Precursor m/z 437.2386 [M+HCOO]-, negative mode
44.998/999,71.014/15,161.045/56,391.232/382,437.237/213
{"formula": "C19H36O8", "neutral_losses": "CH2O2 (formic acid from the adduct) to 391.232", "smiles": "CC(O)CCC1C(COC2OC(CO)C(O)C(O)C2O)CC(O)CC1(C)C", "instrument": "Orbitrap ID-X", "collision_energy": "NCE 20"}
